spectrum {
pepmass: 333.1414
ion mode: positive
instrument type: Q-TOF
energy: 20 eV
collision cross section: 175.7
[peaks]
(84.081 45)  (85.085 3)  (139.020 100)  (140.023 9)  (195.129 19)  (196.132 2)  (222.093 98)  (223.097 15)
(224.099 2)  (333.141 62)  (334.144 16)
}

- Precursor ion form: [M+H]+
- Composition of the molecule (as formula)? C18H18F2N2O2
- What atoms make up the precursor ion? C18H19F2N2O2+
- Give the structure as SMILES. c1(C(=O)N2CCC(Nc3ccc(F)cc3)CC2)ccc(O)cc1F
